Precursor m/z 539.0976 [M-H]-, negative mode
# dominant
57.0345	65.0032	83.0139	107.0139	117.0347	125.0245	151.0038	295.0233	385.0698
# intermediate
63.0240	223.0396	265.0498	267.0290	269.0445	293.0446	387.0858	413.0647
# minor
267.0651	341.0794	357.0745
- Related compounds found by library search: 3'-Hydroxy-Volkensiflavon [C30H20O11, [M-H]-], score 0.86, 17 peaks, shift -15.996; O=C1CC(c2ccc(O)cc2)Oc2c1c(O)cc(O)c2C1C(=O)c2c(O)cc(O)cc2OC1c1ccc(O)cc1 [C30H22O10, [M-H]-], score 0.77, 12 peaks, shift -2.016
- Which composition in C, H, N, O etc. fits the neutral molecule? C30H20O10
- Fragmentation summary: 385.0698 C23H13O6-, 295.0233 C16H7O6-, 267.0290 C15H7O5-, 151.0038 C7H3O4-, 125.0245 C6H5O3-, 117.0347 C8H5O-, 107.0139 C6H3O2-, 63.0240 C5H3-
- Structure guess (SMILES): O=C1c2c(O)cc(O)cc2OC(c2ccc(O)cc2)C1c1c(O)cc(O)c2c(=O)cc(-c3ccc(O)cc3)oc12
- Identify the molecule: Volkensiflavone
- Typical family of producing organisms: Clusiaceae
- Instrument: Orbitrap ID-X
- Energy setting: NCE 60%
